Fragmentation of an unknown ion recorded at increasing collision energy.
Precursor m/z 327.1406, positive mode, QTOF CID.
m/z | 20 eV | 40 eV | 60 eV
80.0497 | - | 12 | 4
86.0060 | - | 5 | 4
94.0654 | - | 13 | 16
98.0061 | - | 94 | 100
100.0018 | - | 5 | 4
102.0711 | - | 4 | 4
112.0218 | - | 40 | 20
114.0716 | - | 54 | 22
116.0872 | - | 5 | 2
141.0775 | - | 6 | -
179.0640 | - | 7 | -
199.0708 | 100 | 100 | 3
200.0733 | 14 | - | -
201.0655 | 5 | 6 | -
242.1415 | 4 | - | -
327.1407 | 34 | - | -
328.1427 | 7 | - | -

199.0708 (C9H12FN2S+) dominates at low energy and 98.0061 (C4H4NS+) at high energy.
ADDUCT: [M+H]+
FRAGMENTS: 199.0708 C9H12FN2S+, 114.0716 C6H9FN+, 112.0218 C5H6NS+, 98.0061 C4H4NS+, 94.0654 C6H8N+, 80.0497 C5H6N+
FORMULA: C13H19FN6OS
SMILES: CN(Cc1nc(=O)[nH][nH]1)CC1CC(F)CN1Cc1nccs1
